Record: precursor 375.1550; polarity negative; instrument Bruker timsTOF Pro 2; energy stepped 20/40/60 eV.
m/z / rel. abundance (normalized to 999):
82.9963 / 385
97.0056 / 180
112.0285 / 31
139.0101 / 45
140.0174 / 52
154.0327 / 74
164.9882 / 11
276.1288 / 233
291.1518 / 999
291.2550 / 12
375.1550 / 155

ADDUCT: [M-H]-
FORMULA: C20H25FN2O2S
SMILES: CN(CC(=O)NC(CC(C)(C)C)c1ccc(F)cc1)C(=O)c1cccs1
